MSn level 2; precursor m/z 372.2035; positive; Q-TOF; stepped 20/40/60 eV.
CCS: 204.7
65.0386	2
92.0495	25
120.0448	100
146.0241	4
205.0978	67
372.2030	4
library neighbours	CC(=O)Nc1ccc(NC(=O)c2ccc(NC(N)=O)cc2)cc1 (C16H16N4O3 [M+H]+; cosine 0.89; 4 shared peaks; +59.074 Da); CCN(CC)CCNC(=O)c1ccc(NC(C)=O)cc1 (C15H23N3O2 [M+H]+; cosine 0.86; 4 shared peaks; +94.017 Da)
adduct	[M+H]+
neutral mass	371.1957
formula	C19H25N5O3
precursor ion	C19H26N5O3+
smiles	Cc1noc(C2CCN(C(=O)c3ccc(NC(=O)NC(C)C)cc3)CC2)n1
